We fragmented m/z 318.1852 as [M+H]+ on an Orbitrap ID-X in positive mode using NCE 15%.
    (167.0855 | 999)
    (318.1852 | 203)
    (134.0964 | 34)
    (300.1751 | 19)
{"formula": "C22H23NO", "smiles": "CC(NCc1ccc(-c2ccccc2)cc1)C(O)c1ccccc1"}
